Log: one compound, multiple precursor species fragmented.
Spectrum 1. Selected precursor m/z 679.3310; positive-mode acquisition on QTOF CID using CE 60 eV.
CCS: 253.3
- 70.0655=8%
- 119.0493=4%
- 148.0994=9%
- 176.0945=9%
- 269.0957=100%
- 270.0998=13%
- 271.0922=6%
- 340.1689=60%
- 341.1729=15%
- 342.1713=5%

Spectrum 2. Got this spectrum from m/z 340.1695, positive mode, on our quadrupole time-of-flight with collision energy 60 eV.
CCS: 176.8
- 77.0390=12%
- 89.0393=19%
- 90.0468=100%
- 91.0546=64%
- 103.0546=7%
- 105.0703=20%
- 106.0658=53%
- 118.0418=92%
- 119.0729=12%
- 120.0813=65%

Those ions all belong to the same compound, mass 339.1619 from 679.3310 as [2M+H]+; 339.1622 from 340.1695 as [M+H]+.
- Elemental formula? C16H25N3O3S
- Main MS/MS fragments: from the [2M+H]+ precursor, 340.1689 C16H26N3O3S+; 269.0957 C12H17N2O3S+; 148.0994 C9H12N2+; 119.0493 C8H7O+; 70.0655 C4H8N+
- Please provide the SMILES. CCS(=O)(=O)NCCNC(=O)c1ccc(CN2CCCC2)cc1
- Assigned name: N-(2-ethanesulfonamidoethyl)-4-[(pyrrolidin-1-yl)methyl]benzamide
